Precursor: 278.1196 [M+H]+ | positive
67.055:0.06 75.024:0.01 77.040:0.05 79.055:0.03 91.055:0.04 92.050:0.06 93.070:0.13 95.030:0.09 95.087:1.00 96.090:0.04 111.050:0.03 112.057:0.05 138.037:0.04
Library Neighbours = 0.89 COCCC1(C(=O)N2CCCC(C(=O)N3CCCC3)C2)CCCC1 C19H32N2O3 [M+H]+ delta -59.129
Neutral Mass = 277.1114
Candidate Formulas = C15H16FNO3 (+3.3 ppm), C9H17FN5O2P (+7.0 ppm), C12H20FNO3S (-8.9 ppm); 22 CHNOPSFCl formulas within 10 ppm
Formula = C15H16FNO3
Fragments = 138.037 C7H5FNO+, 112.057 C6H7FN+, 95.087 C7H11+, 95.030 C6H4F+, 67.055 C5H7+
Smiles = C1(C(=O)Nc2ccc(C(=O)O)c(F)c2)CC2CCC1C2
Name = 4-{bicyclo[2.2.1]heptane-2-amido}-2-fluorobenzoic acid
Instrument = Bruker timsTOF Pro 2
Collision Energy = 60 eV
